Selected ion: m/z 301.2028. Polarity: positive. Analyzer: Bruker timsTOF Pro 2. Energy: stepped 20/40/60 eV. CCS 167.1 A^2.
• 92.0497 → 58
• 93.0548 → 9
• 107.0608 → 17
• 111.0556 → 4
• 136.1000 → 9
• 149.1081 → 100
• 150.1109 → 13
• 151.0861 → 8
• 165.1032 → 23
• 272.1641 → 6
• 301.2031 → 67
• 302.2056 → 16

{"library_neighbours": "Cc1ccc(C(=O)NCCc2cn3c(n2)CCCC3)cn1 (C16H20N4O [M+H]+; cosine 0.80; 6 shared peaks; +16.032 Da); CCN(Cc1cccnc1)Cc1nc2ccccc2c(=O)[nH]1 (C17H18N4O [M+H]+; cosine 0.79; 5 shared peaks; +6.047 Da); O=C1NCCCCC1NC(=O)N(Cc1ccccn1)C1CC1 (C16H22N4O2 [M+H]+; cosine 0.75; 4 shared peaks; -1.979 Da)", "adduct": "[M+H]+", "formula": "C17H24N4O", "smiles": "CCN(Cc1ccncc1)CC1CCOC1c1nccn1C"}
